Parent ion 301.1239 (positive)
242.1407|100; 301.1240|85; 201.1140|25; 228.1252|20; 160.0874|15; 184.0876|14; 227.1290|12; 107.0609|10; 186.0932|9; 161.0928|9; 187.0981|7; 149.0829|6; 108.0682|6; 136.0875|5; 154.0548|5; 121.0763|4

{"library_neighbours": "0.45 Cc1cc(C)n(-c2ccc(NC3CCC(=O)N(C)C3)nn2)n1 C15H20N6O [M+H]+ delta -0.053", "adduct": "[M+H]+", "neutral_mass": "300.1157", "candidate_formulas": "C14H16N6S (+3.0 ppm), C9H22FN4O2PS (-6.3 ppm), C11H20N6S2 (-8.2 ppm); 42 CHNOPSFCl formulas within 10 ppm", "formula": "C14H16N6S", "precursor_ion": "C14H17N6S+", "smiles": "Cc1cc(C)n2nc(Sc3nc(C)nc(C)c3C)nc2n1", "instrument": "Bruker timsTOF Pro 2", "collision_energy": "20/40/60 eV combined", "ccs": "174.6"}
